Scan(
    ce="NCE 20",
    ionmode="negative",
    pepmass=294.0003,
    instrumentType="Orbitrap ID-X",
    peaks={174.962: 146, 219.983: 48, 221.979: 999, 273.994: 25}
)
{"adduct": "[M-H]-", "formula": "C10H11ClFNO4S", "precursor_ion": "C10H10ClFNO4S-", "smiles": "CN(CCC(=O)O)S(=O)(=O)c1ccc(Cl)cc1F"}
